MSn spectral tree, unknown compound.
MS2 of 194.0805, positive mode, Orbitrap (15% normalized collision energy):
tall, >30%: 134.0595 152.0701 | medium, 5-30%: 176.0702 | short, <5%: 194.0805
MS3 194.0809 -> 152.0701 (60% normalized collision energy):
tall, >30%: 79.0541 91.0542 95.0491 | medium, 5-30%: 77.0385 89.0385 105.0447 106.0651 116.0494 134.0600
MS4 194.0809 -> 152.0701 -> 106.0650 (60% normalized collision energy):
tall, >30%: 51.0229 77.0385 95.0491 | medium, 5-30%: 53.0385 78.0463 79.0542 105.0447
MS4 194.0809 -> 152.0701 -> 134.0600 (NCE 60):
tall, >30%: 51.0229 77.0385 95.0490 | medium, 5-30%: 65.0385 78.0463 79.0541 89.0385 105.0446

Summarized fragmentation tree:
C10H12NO3+ -(C2H2O)-> C8H10NO2+ -(CH2O2)-> C7H8N+
C10H12NO3+ -(C2H2O)-> C8H10NO2+ -(H2O)-> C8H8NO+
adduct	[M+H]+
formula	C10H11NO3
smiles	CC(=O)N(C)c1ccccc1C(=O)O
